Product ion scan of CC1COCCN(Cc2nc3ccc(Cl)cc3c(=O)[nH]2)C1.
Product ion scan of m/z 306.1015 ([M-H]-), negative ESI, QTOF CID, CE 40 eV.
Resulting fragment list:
179.0025: 6
192.0098: 100
197.0597: 4
205.0172: 2
218.0128: 36
220.0336: 2
234.0442: 12
236.0606: 2
248.0594: 3
276.0874: 2
306.1014: 26
